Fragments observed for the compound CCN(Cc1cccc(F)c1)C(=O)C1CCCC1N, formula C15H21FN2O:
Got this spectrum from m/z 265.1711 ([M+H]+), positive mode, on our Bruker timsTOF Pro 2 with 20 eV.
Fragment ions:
84.0813 2
109.0452 15
112.0761 21
154.1032 100
248.1449 9
265.1717 29
